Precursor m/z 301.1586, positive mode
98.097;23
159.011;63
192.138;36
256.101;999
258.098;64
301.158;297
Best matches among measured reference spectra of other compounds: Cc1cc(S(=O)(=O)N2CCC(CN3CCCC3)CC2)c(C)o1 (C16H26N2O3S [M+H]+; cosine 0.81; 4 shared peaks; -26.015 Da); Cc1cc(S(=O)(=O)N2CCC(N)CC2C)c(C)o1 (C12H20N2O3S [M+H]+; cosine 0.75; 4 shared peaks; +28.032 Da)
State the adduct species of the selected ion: [M+H]+
Best-fit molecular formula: C14H24N2O3S
Annotation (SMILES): c1(C)cc(S(=O)(=O)N2CCC(CNCC)CC2)c(C)o1
Instrument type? Bruker timsTOF Pro 2
Which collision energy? 20 eV
CCS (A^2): 168.2
